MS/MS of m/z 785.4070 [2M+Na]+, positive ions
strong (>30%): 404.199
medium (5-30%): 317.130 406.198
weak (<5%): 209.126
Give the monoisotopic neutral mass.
381.2086
What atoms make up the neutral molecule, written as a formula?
C19H31N3O3S
Ion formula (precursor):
C38H62N6NaO6S2+
Equivalents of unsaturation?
6
Functional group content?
amide; alcohol; urea; piperidine; thiophene
Structure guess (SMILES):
CC(C)CC(NC(=O)N1CCCC(O)(CC(=O)N(C)C)C1)c1cccs1
MS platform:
Bruker timsTOF Pro 2
Which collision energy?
stepped 20/40/60 eV
CCS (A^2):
274.6
